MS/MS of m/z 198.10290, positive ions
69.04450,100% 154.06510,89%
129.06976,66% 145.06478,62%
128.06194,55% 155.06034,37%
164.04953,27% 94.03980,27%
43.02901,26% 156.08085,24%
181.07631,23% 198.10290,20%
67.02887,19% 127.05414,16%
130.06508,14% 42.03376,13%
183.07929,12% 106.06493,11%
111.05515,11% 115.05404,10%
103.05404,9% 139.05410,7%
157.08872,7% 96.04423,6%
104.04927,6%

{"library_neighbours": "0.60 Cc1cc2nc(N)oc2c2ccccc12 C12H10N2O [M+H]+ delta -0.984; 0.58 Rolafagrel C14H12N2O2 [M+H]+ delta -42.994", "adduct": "[M+H]+", "formula": "C12H11N3", "smiles": "Nc1nccc(C=Cc2ccccc2)n1", "instrument": "Orbitrap ID-X", "collision_energy": "60% (normalized)"}
